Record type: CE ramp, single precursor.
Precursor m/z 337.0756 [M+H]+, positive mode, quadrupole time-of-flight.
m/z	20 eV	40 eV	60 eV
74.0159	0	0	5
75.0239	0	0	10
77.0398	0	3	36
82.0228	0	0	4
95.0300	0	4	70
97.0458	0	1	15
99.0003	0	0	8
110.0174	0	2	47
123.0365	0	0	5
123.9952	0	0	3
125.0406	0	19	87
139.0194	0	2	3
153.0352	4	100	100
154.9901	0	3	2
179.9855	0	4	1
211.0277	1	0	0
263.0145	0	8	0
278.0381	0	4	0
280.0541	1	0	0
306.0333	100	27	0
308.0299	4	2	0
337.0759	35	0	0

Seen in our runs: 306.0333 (C15H10ClFNO3+) tops the low-energy scan, 153.0352 (C8H6FO2+) tops the high-energy scan.
fragments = 306.0333 C15H10ClFNO3+; 153.0352 C8H6FO2+; 125.0406 C7H6FO+; 97.0458 C6H6F+; 95.0300 C6H4F+
formula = C16H14ClFN2O3
smiles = CNC(=O)c1cc(NC(=O)c2ccc(F)c(OC)c2)ccc1Cl
